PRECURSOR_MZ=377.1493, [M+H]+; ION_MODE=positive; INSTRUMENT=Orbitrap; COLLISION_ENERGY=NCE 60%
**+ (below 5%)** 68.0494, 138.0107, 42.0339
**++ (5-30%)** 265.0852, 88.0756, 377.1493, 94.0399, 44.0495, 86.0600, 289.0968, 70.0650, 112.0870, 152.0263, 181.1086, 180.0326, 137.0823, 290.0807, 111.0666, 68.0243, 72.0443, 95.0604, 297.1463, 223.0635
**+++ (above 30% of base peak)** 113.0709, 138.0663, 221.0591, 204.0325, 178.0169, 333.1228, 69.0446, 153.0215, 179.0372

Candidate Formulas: C18H24F3O3P (+1.3 ppm), C17H21ClN6O2 (+1.5 ppm), C22H26ClFS (-2.0 ppm), C23H21FN2S (+2.9 ppm), C16H29N2O2PS2 (+3.2 ppm); 55 CHNOPSFCl formulas within 5 ppm
Formula: C17H21ClN6O2
Fragments: 333.1228 C15H18ClN6O+; 290.0807 C13H13ClN5O+; 289.0968 C13H14ClN6+; 137.0823 C6H9N4+; 88.0756 C4H10NO+; 86.0600 C4H8NO+; 70.0650 C4H8N+; 44.0495 C2H6N+
Rdbe: 10
Smiles: Clc1ccccc1Nc1nc(N2CCOCC2)nc(N2CCOCC2)n1
